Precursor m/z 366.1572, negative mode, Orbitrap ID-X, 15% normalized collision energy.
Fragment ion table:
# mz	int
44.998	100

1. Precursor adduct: [M+HCOO]-
2. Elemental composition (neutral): C18H19N5O
3. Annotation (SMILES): O=C(Cn1cccc1)N1CCC(n2cc(-c3ccccc3)nn2)C1
